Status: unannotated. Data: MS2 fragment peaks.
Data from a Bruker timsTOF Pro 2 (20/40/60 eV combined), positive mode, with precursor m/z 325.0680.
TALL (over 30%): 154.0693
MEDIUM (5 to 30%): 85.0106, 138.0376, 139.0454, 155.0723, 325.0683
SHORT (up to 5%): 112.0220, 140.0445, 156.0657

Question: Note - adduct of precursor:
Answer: [M+H]+
Question: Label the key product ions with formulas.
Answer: 154.0693 C8H12NS+; 139.0454 C7H9NS+; 138.0376 C7H8NS+; 85.0106 C4H5S+
Question: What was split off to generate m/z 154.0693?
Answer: C6H5NO3S
Question: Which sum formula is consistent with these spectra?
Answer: C14H16N2O3S2
Question: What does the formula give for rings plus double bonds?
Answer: 8
Question: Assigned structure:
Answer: CC(C)c1nc(C(C)NC(=O)c2ccc(C(=O)O)s2)cs1
